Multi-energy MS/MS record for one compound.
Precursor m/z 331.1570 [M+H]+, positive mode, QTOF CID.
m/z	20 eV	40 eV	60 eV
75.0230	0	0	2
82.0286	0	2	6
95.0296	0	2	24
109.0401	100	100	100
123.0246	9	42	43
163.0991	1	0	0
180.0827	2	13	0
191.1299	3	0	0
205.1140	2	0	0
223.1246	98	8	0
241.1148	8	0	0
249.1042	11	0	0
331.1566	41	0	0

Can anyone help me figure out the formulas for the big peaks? 249.1042 C13H14FN2O2+, 223.1246 C12H16FN2O+, 180.0827 C10H11FNO+, 123.0246 C7H4FO+, 109.0401 C5H5N2O+, 95.0296 C6H4F+. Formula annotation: C17H19FN4O2. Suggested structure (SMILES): [nH]1ncc(C(=O)N2CCCN(C(=O)c3ccc(F)cc3)CC2)c1C. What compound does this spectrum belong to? 1-(4-fluorobenzoyl)-4-(5-methyl-1H-pyrazole-4-carbonyl)-1,4-diazepane.
